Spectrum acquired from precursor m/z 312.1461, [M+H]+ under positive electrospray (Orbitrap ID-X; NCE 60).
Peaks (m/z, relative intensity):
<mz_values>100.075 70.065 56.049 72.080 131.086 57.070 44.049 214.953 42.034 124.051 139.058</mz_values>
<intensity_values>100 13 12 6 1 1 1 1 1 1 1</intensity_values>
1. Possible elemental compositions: C8H19ClFN9O (+1.0 ppm), C10H23Cl2N7 (-1.2 ppm), C16H17N5O2 (+1.9 ppm), C16H25NOS2 (+3.4 ppm), C15H22ClN3O2 (-4.0 ppm); 14 CHNOPSFCl formulas within 5 ppm
2. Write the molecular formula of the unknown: C16H17N5O2
3. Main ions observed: 100.075 C5H10NO+, 70.065 C4H8N+, 56.049 C3H6N+
4. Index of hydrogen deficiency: 11
5. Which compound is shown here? N-(4-cyano-2-phenylpyrazol-3-yl)-2-morpholin-4-ylacetamide
6. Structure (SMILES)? C1COCCN1CC(=O)Nc1c(C#N)cnn1-c1ccccc1
